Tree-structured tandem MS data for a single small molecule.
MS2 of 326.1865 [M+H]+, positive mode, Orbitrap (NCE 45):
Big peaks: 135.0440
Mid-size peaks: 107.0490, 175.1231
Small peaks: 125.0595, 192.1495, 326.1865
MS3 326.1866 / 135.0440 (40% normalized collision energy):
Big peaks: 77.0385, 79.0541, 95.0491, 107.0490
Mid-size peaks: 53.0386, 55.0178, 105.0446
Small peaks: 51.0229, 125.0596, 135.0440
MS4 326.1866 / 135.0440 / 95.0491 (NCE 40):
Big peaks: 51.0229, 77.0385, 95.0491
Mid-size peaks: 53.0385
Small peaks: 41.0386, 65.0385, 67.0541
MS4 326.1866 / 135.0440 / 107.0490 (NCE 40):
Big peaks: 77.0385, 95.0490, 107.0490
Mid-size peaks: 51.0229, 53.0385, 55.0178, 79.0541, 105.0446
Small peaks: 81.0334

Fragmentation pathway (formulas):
C19H24N3O2+, minus C11H17N3 gives C8H7O2+, minus C2O gives C6H7O+
C19H24N3O2+, minus C11H17N3 gives C8H7O2+, minus CO gives C7H7O+
Question: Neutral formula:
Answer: C19H23N3O2
Question: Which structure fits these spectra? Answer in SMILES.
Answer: Cc1ccc(O)cc1C(=O)N1CCCC2c3ncn(C)c3CCC21
